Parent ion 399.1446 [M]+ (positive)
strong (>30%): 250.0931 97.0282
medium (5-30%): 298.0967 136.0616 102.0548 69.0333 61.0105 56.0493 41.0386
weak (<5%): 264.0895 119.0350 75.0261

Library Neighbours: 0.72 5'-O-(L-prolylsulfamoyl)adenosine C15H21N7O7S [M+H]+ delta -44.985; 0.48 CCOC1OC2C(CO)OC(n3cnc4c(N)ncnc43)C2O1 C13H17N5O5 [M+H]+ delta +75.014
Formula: C15H23N6O5S+
Class: 5-deoxyribonucleosides / 5-deoxy-5-thionucleosides
Np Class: Carbohydrates; Nucleosides
Name: S-adenosyl-L-methionine
Smiles: C[S+](CCC(N)C(=O)O)CC1OC(n2cnc3c(N)ncnc32)C(O)C1O
Instrument: Orbitrap ID-X, MSn scans merged into one pseudo-MS2
Collision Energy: merged NCE 15/20/40/60
